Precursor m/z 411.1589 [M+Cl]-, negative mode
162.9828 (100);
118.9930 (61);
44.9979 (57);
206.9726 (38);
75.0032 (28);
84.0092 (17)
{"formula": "C22H24N4O2", "rdbe": "13", "smiles": "N#Cc1ccc(OC2CCN(C(=O)NC(c3ccccc3)C3CCC3)C2)nc1", "instrument": "Orbitrap ID-X, MSn scans merged into one pseudo-MS2", "collision_energy": "NCE 15/20/40/60 merged"}
